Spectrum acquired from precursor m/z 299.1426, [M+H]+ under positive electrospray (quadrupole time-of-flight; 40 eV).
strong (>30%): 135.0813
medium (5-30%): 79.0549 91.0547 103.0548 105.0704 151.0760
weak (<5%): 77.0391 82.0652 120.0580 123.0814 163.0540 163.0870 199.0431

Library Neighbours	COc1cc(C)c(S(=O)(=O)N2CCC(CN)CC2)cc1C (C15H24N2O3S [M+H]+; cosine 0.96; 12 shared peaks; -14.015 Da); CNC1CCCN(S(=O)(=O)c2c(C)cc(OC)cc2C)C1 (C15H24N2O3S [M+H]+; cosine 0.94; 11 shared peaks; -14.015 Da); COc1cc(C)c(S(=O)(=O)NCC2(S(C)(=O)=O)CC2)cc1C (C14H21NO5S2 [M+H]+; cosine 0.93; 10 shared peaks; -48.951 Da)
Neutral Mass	298.1351
Formula	C14H22N2O3S
Groups	methoxy; primary amine; sulfonamide; benzene ring; piperidine
Smiles	COc1cc(C)c(S(=O)(=O)N2CCCC(N)C2)c(C)c1
Name	1-(4-methoxy-2,6-dimethylbenzenesulfonyl)piperidin-3-amine
